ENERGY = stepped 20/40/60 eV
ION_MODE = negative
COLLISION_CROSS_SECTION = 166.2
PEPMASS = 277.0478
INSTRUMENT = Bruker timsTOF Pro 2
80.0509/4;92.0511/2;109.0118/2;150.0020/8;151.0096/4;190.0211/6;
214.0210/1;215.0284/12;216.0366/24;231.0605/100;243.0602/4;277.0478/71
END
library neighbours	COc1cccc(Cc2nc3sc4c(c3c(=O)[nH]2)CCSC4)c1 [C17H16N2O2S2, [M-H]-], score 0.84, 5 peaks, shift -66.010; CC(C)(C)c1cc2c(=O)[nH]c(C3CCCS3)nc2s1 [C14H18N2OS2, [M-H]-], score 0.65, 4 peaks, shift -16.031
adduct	[M-H]-
neutral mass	278.0548
formula	C13H14N2OS2
smiles	CC1CC1c1nc2sc3c(c2c(=O)[nH]1)CCSC3
